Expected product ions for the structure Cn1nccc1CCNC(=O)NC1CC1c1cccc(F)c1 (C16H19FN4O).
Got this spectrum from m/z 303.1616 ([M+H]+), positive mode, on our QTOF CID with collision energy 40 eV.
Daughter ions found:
strong (>30%): 109.0767 152.0846
medium (5-30%): 97.0768 [C5H9N2+] 109.0455 [C7H6F+] 115.0548 133.0458 [C9H6F+] 135.0610 [C9H8F+]
weak (<5%): 82.0661 95.0608 [C5H7N2+] 126.1034 [C6H12N3+]
CCS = 171.2
